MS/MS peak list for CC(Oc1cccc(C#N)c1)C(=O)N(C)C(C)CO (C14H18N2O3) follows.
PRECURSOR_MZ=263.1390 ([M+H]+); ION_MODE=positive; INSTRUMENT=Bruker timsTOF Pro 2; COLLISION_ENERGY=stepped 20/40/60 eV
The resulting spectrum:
146.060 100 C9H8NO+
72.081 44 C4H10N+
127.099 42 C7H13NO+
102.034 39 C7H4N+
88.076 30 C4H10NO+
118.065 26 C8H8N+
263.140 26 C14H19N2O3+
90.092 23 C4H12NO+
245.129 22 C14H17N2O2+
116.108 21 C6H14NO+
91.055 19 C7H7+
116.050 15 C8H6N+
205.098 15 C11H13N2O2+
130.040 7 C9H6O+
128.050 7 C9H6N+
75.024 7 C6H3+
86.061 6 C4H8NO+
232.097 6 C13H14NO3+
119.050 5 C8H7O+
126.092 5 C7H12NO+
CCS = 162.5
